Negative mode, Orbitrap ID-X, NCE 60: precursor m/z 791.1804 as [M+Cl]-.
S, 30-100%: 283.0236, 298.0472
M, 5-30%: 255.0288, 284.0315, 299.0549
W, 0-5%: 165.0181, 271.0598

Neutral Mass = 756.2113
Formula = C33H40O20
Fragments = 298.0472 C16H10O6-
Np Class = Shikimates and Phenylpropanoids; Flavonoids
Groups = phenol; alcohol; methoxy; glycoside; benzene ring
Name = Complanatoside b
Smiles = OC1C(Oc2ccc(-c3oc4cc(OC)cc(O)c4c(=O)c3OC3OC(CO)C(O)C(O)C3OC3OCC(O)(CO)C3O)cc2)OC(CO)C(O)C1O
Reported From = Astragalus complanatus
